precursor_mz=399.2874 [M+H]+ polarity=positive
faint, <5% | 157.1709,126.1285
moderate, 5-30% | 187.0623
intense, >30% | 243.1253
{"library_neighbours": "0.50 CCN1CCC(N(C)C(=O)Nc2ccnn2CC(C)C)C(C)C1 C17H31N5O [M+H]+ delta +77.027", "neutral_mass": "398.2794", "formula": "C22H34N6O", "smiles": "c1cccnc1-n1nc(C(C)(C)C)cc1NC(=O)N(C)CCC1CCCCN1C", "instrument": "Bruker timsTOF Pro 2", "collision_energy": "40 eV", "ccs": "204.6"}
